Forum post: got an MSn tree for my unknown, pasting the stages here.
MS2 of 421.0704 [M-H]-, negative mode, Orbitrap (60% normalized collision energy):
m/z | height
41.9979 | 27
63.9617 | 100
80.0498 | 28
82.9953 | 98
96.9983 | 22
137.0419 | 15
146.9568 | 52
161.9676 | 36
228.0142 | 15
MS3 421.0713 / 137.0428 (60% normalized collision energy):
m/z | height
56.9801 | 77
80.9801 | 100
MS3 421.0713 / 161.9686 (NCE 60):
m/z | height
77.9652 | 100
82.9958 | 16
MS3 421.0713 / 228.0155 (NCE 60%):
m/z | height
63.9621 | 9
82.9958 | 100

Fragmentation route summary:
C19H21N2O3S3-, minus C11H12N2O3S2 gives C8H9S-
C19H21N2O3S3-, minus C15H17NOS gives C4H4NO2S2-
C19H21N2O3S3-, minus C10H11NOS gives C9H10NO2S2-
Formula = C19H22N2O3S3
Smiles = O=C(c1cc2c(s1)CCCC2)N1CC2CC1CC2NS(=O)(=O)c1cccs1
Name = N-[2-(4,5,6,7-TETRAHYDRO-1-BENZOTHIOPHENE-2-CARBONYL)-2-AZABICYCLO[2.2.1]HEPTAN-5-YL]THIOPHENE-2-SULFONAMIDE
